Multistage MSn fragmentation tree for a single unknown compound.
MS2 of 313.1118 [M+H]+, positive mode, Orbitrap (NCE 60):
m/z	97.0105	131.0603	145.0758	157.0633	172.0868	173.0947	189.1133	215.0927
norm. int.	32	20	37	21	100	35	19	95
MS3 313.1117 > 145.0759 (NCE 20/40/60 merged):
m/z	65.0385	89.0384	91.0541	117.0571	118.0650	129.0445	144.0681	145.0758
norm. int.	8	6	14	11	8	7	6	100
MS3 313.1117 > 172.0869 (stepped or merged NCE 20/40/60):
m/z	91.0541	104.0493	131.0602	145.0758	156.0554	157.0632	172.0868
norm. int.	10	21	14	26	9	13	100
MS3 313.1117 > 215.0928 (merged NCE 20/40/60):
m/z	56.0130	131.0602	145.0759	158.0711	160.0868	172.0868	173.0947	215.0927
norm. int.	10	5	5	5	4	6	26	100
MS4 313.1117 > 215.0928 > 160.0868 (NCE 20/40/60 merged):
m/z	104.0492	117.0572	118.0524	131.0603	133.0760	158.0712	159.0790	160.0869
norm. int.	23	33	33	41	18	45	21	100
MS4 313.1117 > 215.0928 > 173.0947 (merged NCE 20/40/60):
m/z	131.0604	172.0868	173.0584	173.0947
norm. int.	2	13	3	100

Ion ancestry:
C16H17N4OS+ -(C6H7NOS)-> C10H10N3+
C16H17N4OS+ -(C5H6S)-> C11H11N4O+ -(C2HNO)-> C9H10N3+
C16H17N4OS+ -(C5H6S)-> C11H11N4O+ -(CNO)-> C10H11N3+
Q: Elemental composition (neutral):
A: C16H16N4OS
Q: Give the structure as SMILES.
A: Cn1cc(-c2cncc(CNC(=O)Cc3ccsc3)c2)cn1
